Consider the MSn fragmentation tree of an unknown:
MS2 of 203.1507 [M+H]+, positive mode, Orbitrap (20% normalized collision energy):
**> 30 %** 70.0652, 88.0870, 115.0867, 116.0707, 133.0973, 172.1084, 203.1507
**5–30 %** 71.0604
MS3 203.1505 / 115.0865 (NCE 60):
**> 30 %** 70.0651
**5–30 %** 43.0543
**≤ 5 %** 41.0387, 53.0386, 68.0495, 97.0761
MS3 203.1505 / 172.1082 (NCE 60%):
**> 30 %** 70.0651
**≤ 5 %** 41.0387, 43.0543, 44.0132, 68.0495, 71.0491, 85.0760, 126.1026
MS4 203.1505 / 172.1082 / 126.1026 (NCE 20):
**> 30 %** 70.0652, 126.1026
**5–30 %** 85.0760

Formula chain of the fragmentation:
C8H19N4O2+, minus C3H8N2O gives C5H11N2O+
C8H19N4O2+, minus CH5N gives C7H14N3O2+, minus CH2O2 gives C6H12N3+
Formula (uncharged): C8H18N4O2
Annotated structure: CN=C(NC)NCCCC(N)C(=O)O
Any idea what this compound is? Symmetric dimethylarginine
